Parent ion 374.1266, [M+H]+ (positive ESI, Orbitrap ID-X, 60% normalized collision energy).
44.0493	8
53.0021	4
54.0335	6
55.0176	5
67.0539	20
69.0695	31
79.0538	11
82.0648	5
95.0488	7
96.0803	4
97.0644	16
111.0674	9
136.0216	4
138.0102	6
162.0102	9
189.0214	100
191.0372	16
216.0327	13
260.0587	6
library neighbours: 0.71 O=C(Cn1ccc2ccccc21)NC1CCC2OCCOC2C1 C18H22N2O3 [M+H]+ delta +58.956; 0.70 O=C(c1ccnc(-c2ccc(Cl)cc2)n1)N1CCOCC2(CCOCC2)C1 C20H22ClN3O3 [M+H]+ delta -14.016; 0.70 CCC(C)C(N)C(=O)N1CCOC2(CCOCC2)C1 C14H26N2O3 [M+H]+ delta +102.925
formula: C19H20ClN3O3
smiles: O=C(c1ccnc(-c2ccc(Cl)cc2)n1)N1CCOC2(CCOCC2)C1
